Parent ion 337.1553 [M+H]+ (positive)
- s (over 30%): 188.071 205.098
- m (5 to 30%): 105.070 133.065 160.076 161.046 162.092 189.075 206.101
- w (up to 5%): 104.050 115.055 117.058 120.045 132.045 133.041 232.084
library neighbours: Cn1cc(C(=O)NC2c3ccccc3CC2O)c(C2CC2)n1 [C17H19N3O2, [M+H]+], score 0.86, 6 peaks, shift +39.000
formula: C20H20N2O3
smiles: O=C(NC1c2ccccc2CC1O)c1ccc(N2CCCC2=O)cc1
instrument: Bruker timsTOF Pro 2
collision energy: stepped 20/40/60 eV
ccs: 186.3
